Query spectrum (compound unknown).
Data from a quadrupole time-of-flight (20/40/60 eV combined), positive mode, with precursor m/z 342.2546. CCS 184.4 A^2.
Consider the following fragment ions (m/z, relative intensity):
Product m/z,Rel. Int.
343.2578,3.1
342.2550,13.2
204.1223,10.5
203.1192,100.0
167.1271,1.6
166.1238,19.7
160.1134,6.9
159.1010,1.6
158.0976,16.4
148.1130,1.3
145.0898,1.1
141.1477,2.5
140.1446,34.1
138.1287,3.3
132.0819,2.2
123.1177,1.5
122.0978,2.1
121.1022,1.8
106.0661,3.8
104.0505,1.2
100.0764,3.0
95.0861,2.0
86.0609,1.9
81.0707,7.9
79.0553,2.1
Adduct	[M+H]+
Formula	C21H31N3O
Smiles	O=C(NCC1CCN(c2ccccc2)C1)N1CCCC1C1CCCC1
